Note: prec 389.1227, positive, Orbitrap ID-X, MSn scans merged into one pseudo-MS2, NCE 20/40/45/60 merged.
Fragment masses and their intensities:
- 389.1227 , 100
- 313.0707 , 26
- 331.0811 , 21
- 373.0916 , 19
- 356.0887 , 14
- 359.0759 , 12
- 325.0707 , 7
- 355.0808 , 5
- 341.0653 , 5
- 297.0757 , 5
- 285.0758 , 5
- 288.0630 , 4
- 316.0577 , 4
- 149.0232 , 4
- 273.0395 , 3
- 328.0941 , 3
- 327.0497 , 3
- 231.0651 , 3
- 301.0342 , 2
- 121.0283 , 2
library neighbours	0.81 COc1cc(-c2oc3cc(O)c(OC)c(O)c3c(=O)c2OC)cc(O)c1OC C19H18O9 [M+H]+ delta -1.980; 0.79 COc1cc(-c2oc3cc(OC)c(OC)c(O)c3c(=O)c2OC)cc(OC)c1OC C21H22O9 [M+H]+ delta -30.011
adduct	[M+H]+
neutral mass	388.1158
candidate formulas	C20H20O8 (-1.0 ppm), C16H19ClF6N2 (+3.4 ppm), C20H24Cl2F2O (-4.6 ppm); 81 CHNOPSFCl formulas within 5 ppm
formula	C20H20O8
class	Phenylpropanoids and polyketides > Flavonoids
groups	phenol, methoxy, benzene ring
smiles	COc1ccc(-c2oc3cc(OC)c(OC)c(O)c3c(=O)c2OC)cc1OC
name	Artemetin
